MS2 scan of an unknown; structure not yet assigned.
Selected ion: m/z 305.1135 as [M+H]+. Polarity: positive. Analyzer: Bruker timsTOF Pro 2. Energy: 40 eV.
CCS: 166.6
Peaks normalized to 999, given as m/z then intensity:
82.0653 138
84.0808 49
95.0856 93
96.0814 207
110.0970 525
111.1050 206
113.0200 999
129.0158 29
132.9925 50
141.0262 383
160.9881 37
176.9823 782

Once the [M+H]+ adduct is accounted for, M = 305.1135 - 1.0073 = 304.1062 Da.
10 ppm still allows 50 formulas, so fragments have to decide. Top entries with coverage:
C11H12F4N6 +0.9 ppm, 74%
C15H16N2O5 +1.0 ppm, 88%
C13H18F2N2O2S +1.7 ppm, 100%
C12H17FN2O6 -2.8 ppm, 64%
With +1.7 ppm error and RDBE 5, C13H18F2N2O2S fits the fragments better than the alternatives.
Consistent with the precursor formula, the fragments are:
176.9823 C6H3F2O2S+, loss of C7H16N2
132.9925 C5H3F2S+, loss of C8H16N2O2
113.0200 C6H3F2+, loss of C7H16N2O2S
111.1050 C7H13N+, loss of C6H6F2NO2S
110.0970 C7H12N+, loss of C6H7F2NO2S
96.0814 C6H10N+, loss of C7H9F2NO2S
95.0856 C7H11+, loss of C6H8F2N2O2S
84.0808 C5H10N+, loss of C8H9F2NO2S; tetrahydropyridinium (piperidine type)
82.0653 C5H8N+, loss of C8H11F2NO2S
Possible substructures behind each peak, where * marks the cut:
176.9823 *S(=O)(=O)c1ccc(F)c(F)c1
113.0200 *c1ccc(F)c(F)c1
111.1050 *C(C)C1CCCCN1*
110.0970 *C(C)C1CCCCN1*
The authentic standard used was 1-[1-(3,4-difluorobenzenesulfonyl)piperidin-2-yl]ethan-1-amine, C13H18F2N2O2S, SMILES CC(N)C1CCCCN1S(=O)(=O)c1ccc(F)c(F)c1.
